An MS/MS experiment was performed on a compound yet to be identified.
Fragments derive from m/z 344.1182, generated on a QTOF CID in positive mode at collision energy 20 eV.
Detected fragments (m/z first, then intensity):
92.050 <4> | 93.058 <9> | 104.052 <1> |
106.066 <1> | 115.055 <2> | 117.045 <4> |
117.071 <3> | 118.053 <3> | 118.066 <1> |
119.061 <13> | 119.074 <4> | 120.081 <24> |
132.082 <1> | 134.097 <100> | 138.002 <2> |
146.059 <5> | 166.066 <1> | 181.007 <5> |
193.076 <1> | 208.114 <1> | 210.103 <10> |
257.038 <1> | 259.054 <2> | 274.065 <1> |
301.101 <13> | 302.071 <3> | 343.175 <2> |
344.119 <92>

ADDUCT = [M+H]+
NEUTRAL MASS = 343.1103
FORMULA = C16H17N5O2S
RDBE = 11
SMILES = CC(C)N(c1ccccc1)S(=O)(=O)c1cccc(-n2cnnn2)c1
